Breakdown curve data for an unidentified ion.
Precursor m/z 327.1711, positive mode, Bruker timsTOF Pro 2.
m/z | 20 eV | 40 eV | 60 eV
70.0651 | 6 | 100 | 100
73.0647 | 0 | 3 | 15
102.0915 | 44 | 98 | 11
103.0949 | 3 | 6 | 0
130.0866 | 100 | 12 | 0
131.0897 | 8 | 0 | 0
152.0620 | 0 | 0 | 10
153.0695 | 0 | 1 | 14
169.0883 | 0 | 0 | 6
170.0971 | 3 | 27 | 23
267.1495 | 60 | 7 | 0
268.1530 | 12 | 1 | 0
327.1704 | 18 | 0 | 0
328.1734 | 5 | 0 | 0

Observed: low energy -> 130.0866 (C6H12NO2+) base peak; high energy -> 70.0651 (C4H8N+) base peak.
ADDUCT: [M+H]+
FRAGMENTS: 267.1495 C17H19N2O+; 170.0971 C12H12N+; 153.0695 C12H9+; 130.0866 C6H12NO2+; 102.0915 C5H12NO+; 73.0647 C4H9O+; 70.0651 C4H8N+
FORMULA: C19H22N2O3
SMILES: COC(=O)C(C)(C)NCC(=O)Nc1ccccc1-c1ccccc1
NAME: methyl 2-{[({[1,1'-biphenyl]-2-yl}carbamoyl)methyl]amino}-2-methylpropanoate
